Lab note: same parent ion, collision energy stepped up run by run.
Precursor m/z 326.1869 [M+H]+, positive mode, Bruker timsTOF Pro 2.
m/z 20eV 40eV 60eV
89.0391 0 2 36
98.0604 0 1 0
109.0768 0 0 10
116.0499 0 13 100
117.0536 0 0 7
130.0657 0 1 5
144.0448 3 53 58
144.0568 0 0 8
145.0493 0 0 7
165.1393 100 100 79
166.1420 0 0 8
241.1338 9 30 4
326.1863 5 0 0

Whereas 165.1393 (C10H17N2+) is the most intense fragment under gentle conditions, 116.0499 (C8H6N+) prevails under harsh ones.
formula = C19H23N3O2
smiles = C1(CN2CCCC2=O)CCCCN1C(=O)c1ccc(CC#N)cc1
